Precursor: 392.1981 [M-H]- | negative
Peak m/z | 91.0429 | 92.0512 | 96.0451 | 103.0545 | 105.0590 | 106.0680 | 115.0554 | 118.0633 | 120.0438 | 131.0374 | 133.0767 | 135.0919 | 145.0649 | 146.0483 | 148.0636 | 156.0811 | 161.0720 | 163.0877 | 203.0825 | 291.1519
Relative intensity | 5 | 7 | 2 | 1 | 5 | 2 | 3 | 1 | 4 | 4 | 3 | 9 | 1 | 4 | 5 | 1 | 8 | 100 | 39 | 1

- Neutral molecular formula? C23H27N3O3
- Major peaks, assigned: 203.0825 C11H11N2O2-; 163.0877 C9H11N2O-; 161.0720 C9H9N2O-; 148.0636 C8H8N2O-; 135.0919 C8H11N2-; 105.0590 C7H7N-; 92.0512 C6H6N-; 91.0429 C6H5N-
- Identify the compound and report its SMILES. CN(C)C(=O)c1cccc(NC(=O)CN2CCOC3(CCc4ccccc43)C2)c1
- Title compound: 3-(2-{2,3-dihydrospiro[indene-1,2'-morpholin]-4'-yl}acetamido)-N,N-dimethylbenzamide
- Which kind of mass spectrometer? Bruker timsTOF Pro 2
- Energy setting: 60 eV
- Collision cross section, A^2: 207.4
